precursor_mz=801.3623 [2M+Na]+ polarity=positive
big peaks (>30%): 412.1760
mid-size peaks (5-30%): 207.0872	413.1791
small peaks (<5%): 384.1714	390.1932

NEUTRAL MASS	389.1863
FORMULA	C19H24FN5O3
FRAGMENTS	412.1760 C19H24FN5NaO3+
SMILES	c1(F)ccc(CC(C(=O)N2CCCC(CCC(=O)O)C2)n2nnnc2C)cc1
INSTRUMENT	Bruker timsTOF Pro 2
COLLISION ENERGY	40 eV
CCS	269.7
